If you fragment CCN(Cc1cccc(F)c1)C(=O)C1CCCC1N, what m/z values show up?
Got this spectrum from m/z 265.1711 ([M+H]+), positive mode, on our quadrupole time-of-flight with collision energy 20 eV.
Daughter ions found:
154.1032 999
265.1717 289
112.0761 214
109.0452 149
248.1449 87
84.0813 24
